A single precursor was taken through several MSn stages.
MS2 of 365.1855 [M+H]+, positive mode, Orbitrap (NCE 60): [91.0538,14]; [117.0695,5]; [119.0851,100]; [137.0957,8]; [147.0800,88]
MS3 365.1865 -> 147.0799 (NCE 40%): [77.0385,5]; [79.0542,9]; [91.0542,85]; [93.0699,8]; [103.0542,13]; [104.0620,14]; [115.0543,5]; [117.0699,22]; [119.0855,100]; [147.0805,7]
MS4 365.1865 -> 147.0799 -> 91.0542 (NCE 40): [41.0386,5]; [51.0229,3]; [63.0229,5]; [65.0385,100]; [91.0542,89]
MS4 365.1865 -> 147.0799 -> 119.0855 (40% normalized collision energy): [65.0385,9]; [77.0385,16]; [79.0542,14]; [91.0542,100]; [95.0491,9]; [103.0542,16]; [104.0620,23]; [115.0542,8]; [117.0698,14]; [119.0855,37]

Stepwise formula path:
C22H25N2O3+ -(C12H14N2O2)-> C10H11O+ -(C3H4O)-> C7H7+
C22H25N2O3+ -(C12H14N2O2)-> C10H11O+ -(CO)-> C9H11+
1. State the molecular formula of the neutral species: C22H24N2O3
2. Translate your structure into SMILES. C(=O)(NC(Cc1c[nH]c2ccccc12)C(=O)OC)c1c(C)cc(C)cc1C
